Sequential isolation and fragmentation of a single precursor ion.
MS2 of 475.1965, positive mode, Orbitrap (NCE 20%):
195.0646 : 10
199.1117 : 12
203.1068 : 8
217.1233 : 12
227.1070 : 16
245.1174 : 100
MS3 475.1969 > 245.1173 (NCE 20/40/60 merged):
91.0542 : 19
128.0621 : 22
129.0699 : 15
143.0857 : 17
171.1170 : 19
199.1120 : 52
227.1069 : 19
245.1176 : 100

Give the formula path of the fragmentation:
C25H31O9+ -(C10H14O6)-> C15H17O3+
1. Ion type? [M+H]+
2. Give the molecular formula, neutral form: C25H30O9
3. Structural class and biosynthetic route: Terpenoids / Sesquiterpenoids
4. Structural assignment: C=C1CC(OC(=O)C(=CCO)COC(=O)C(C)=CCO)C2C(=C)C(=O)OC2C2C(C)C(=O)CC12
5. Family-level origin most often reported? Asteraceae
